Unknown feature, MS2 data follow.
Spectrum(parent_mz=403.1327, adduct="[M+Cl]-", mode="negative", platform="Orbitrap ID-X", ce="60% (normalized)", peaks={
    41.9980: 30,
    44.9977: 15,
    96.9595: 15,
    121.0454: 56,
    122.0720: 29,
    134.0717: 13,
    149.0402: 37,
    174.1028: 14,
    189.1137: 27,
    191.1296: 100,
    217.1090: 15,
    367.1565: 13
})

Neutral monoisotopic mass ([M+Cl]-): 403.1327 - 34.9694 = 368.1633 Da
Within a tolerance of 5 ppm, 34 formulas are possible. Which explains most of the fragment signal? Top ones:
C13H18F2N10O 0.0 ppm, 88%
C20H21FN4O2 -4.2 ppm, 96%
C11H23F2N8O2P -4.5 ppm, 74%
Fragments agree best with C20H21FN4O2, which has 12 rings plus double bonds and a -4.2 ppm error.
Fragment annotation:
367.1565 C20H20FN4O2-, loss of hydrogen chloride (ClH)
217.1090 C11H13N4O-, loss of C9H8ClFO
191.1296 C10H15N4-, loss of C10H6ClFO2
189.1137 C10H13N4-, loss of C10H8ClFO2
174.1028 C10H12N3-, loss of C10H9ClFNO2
134.0717 C7H8N3-, loss of C13H13ClFNO2
122.0720 C6H8N3-, loss of C14H13ClFNO2
121.0454 C8H6F-, loss of C12H15ClN4O2
41.9980 CNO-, loss of C19H21ClFN3O; cyanate
Annotated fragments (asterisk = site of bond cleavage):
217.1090 *C(=O)N1CCCC(c2n[nH]c(C3CC3)n2)C1
191.1296 *N1CCCC(c2n[nH]c(C3CC3)n2)C1
189.1137 *N1CCCC(c2n[nH]c(C3CC3)n2)C1
174.1028 *CCCC(C*)c1n[nH]c(C2CC2)n1
Formula C20H21FN4O2 - structure Cc1c(C(=O)N2CCCC(c3n[nH]c(C4CC4)n3)C2)oc2ccc(F)cc12.
